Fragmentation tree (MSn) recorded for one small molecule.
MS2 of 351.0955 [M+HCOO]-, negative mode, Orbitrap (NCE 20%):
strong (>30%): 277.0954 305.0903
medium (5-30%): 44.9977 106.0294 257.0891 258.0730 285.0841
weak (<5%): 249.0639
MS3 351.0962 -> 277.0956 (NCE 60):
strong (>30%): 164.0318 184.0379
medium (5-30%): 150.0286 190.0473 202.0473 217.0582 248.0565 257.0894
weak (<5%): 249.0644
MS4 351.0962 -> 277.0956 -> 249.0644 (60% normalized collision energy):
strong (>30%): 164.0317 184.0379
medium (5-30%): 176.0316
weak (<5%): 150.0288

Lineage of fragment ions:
C17H14F3N2O3- -(C2H2O3)-> C15H12F3N2- -(C2H4)-> C13H8F3N2-
- Formula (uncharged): C16H13F3N2O
- Write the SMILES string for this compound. FC(F)(F)c1ccc(C#CCNC(=O)CC2(C#N)CC2)cc1
